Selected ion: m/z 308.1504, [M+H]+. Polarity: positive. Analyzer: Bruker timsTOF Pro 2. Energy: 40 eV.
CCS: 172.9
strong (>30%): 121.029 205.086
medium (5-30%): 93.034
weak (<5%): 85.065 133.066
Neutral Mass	307.1420
Formula	C16H21NO5
Rdbe	7
Smiles	CN(CCC(=O)O)C(=O)c1cccc(OCC2CCCO2)c1
